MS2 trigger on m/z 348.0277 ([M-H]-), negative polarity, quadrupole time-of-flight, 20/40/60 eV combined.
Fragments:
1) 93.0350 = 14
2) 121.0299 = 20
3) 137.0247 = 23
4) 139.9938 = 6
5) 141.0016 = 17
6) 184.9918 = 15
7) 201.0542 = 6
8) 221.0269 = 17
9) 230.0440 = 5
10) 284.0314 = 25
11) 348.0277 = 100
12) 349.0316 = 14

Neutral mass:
349.0344
Which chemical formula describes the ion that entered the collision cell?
C12H9F3N3O4S-
Fragment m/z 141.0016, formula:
C6H5O2S-
Identify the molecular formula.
C12H10F3N3O4S
What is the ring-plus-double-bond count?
8
Which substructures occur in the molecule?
carboxylic acid, aniline nitrogen, sulfonamide, benzene ring, pyrazole, trifluoromethyl
Canonical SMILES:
O=C(O)c1ccc(S(=O)(=O)Nc2cnn(CC(F)(F)F)c2)cc1
